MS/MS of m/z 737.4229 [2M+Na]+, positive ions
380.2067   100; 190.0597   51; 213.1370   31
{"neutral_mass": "357.2165", "formula": "C19H27N5O2", "fragments": "380.2067 C19H27N5NaO2+, 213.1370 C12H18N2Na+, 190.0597 C7H9N3NaO2+", "smiles": "COCCn1ccc(NC(=O)N(C)C2CCCN(c3ccccc3)C2)n1", "instrument": "Bruker timsTOF Pro 2", "collision_energy": "20/40/60 eV combined", "ccs": "254.7"}
